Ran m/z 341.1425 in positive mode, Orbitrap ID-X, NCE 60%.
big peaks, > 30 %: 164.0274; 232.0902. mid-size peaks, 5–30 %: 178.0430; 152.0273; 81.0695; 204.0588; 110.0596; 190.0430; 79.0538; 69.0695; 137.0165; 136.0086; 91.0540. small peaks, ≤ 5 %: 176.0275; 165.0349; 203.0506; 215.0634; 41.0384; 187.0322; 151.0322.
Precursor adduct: [M+H]+. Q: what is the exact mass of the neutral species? 340.1358. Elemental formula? C18H20N4OS. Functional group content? aniline nitrogen; pyridine; piperidine; thiazole. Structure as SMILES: Cc1cnccc1OCC1CCN(c2nc3cnccc3s2)CC1. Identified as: 3-methyl-4-[(1-{[1,3]thiazolo[4,5-c]pyridin-2-yl}piperidin-4-yl)methoxy]pyridine.
